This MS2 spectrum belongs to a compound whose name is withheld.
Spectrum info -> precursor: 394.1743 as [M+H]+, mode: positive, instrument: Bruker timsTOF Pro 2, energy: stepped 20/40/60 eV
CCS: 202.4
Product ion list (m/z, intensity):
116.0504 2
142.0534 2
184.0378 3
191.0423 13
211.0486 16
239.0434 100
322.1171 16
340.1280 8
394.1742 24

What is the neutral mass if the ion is [M+H]+? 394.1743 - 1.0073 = 393.1670 Da.
99 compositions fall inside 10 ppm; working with C20H22F3N3O2 (+1.6 ppm; RDBE 10).
Candidate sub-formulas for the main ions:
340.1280 C16H17F3N3O2+, loss of C4H6
322.1171 C16H15F3N3O+, loss of C4H8O
239.0434 C11H6F3N2O+, loss of C9H17NO
211.0486 C10H6F3N2+, loss of C10H17NO2
Cleaved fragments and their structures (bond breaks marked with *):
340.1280 *OC1CCN(C(=O)c2ccc(-n3ccc(C(F)(F)F)n3)cc2)CC1
322.1171 *C1CCN(C(=O)c2ccc(-n3ccc(C(F)(F)F)n3)cc2)CC1
239.0434 *C(=O)c1ccc(-n2ccc(C(F)(F)F)n2)cc1
211.0486 *c1ccc(-n2ccc(C(F)(F)F)n2)cc1
The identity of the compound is O=C(c1ccc(-n2ccc(C(F)(F)F)n2)cc1)N1CCC(OC2CCC2)CC1, formula C20H22F3N3O2.
